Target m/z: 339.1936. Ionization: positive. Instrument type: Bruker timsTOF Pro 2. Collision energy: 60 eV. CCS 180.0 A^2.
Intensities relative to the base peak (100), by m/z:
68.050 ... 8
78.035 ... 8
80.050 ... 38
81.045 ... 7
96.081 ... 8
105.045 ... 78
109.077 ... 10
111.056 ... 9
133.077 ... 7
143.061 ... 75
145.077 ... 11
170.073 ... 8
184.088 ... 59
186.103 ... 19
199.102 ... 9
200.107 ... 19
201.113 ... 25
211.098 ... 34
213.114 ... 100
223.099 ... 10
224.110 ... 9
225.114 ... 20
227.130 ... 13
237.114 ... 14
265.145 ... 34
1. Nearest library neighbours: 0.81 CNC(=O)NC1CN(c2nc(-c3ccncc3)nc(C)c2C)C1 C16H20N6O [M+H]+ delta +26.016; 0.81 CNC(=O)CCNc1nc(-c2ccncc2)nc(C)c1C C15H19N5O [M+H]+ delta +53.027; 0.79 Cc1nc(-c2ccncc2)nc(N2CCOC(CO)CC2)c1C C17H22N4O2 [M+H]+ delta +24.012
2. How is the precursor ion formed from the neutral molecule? [M+H]+
3. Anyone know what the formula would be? C18H22N6O
4. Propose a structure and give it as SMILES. Cc1nc(-c2ccncc2)nc(N2CCC3C(C2)NC(=O)N3C)c1C
5. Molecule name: (3aR,7aS)-5-[5,6-dimethyl-2-(pyridin-4-yl)pyrimidin-4-yl]-1-methyl-octahydro-1H-imidazo[4,5-c]pyridin-2-one
